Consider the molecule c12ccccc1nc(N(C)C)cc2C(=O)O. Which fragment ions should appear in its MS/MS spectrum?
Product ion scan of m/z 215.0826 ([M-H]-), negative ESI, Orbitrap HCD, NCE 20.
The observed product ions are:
m/z	Relative intensity
128.050	7
169.077	19
171.057	3
171.093	100
215.083	13
